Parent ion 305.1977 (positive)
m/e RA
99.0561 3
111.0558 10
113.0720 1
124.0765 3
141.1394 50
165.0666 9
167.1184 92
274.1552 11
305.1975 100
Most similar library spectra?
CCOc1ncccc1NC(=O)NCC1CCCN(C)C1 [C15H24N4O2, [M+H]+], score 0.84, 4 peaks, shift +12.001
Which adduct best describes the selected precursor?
[M+H]+
neutral_monoisotopic_mass:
304.1899
Chemical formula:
C16H24N4O2
Deduce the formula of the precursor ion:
C16H25N4O2+
Losses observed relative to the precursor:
CH5N (methylamine) to 274.1552
Report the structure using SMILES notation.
COc1ncc(C)cc1NC(=O)N1CCCC2CN(C)CC21
Name:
(4aS,7aS)-N-(2-methoxy-5-methylpyridin-3-yl)-6-methyl-octahydro-1H-pyrrolo[3,4-b]pyridine-1-carboxamide
Which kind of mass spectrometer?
Bruker timsTOF Pro 2
Collision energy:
20 eV
Collision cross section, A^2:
178.1
